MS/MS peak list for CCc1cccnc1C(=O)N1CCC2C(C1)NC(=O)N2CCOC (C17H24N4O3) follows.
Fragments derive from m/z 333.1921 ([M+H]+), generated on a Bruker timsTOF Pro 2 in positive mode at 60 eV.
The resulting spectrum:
* 77.040(118) (C6H5+)
* 78.035(194) (C5H4N+)
* 79.055(80)
* 80.050(24) (C5H6N+)
* 106.066(999) (C7H8N+)
